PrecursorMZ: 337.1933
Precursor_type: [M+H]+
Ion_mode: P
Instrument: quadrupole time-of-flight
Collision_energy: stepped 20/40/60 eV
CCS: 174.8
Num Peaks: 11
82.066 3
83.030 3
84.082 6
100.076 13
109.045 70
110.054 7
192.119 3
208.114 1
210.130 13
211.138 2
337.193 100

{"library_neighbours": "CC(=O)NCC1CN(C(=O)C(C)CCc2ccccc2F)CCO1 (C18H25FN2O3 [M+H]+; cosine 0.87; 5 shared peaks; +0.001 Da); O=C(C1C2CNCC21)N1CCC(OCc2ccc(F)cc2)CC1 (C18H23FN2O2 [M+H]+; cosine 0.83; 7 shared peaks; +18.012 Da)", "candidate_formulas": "C11H25FN8OS (+1.2 ppm), C18H25FN2O3 (+3.3 ppm), C8H23F3N8O3 (+4.5 ppm), C12H26FN6O2P (+6.3 ppm), C13H28N4O4S (+8.6 ppm); 33 CHNOPSFCl formulas within 10 ppm", "formula": "C18H25FN2O3", "fragments": "210.130 C12H17FNO+; 110.054 C7H7F+; 109.045 C7H6F+; 100.076 C5H10NO+; 84.082 C5H10N+", "groups": "amide, alcohol, secondary amine, benzene ring, piperidine, aryl fluoride", "smiles": "O=C(N1CCC(OCc2ccc(F)cc2)CC1)C1(O)CCCNC1"}
